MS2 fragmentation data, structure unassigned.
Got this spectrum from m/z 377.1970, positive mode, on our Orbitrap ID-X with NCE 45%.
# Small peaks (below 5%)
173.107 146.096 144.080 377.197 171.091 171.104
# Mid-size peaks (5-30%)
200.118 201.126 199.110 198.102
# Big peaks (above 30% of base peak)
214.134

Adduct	[M+H]+
Formula	C22H24N4O2
Smiles	CC(=O)c1cccc(NC(=O)Cn2cc(-c3ccc(C)cc3)c(N(C)C)n2)c1
